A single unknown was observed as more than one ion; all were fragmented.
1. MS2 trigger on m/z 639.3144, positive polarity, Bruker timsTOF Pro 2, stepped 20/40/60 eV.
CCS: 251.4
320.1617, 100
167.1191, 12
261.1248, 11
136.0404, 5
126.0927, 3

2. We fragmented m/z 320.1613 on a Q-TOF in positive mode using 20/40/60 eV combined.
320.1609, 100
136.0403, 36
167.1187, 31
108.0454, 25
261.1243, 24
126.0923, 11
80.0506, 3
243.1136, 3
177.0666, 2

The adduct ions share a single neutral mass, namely 319.1536 from 639.3144 as [2M+H]+, 319.1540 from 320.1613 as [M+H]+.
1. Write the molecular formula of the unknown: C16H21N3O4
2. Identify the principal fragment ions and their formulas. from the [2M+H]+ precursor, 320.1617 C16H22N3O4+; 261.1248 C14H17N2O3+; 167.1191 C9H15N2O+; 136.0404 C7H6NO2+; 126.0927 C7H12NO+
3. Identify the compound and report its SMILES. C12COCCC1(C(=O)NC)CN(C(=O)c1cc(C)nc(O)c1)C2
